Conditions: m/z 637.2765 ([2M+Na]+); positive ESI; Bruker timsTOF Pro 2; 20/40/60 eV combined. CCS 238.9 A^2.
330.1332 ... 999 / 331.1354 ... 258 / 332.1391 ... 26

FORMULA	C17H17N5O
